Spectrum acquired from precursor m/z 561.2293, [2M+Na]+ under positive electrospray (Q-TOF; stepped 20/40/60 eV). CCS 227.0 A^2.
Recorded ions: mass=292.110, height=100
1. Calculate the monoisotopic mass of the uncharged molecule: 269.1198
2. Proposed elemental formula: C12H19N3O2S
3. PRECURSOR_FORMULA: C24H38N6NaO4S2+
